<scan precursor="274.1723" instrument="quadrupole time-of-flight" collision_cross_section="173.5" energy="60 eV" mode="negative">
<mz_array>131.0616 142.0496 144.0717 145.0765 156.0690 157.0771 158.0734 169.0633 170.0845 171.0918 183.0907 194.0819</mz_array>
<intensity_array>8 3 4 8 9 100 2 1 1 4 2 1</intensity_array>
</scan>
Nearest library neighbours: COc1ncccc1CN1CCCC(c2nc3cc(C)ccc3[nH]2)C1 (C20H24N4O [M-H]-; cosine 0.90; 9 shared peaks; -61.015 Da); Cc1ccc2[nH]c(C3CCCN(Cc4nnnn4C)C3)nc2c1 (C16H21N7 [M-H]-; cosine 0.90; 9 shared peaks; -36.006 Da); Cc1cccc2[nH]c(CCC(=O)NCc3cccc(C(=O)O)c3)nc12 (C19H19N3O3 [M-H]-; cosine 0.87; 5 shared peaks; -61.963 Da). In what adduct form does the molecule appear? [M-H]-. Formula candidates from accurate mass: C16H22FN3 (-0.7 ppm), C13H23F2N3O (-4.9 ppm), C11H25N5OS (+5.8 ppm), C15H27ClFN (-7.4 ppm), C8H21N9O2 (-8.2 ppm); 6 CHNOPSFCl formulas within 10 ppm. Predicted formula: C16H22FN3. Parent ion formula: C16H21FN3-. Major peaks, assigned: 171.0918 C11H11N2-; 157.0771 C10H9N2-; 156.0690 C10H8N2-; 145.0765 C9H9N2-; 131.0616 C8H7N2-. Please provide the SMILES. Cc1ccc2[nH]c(C3CCCN(CCCF)C3)nc2c1.
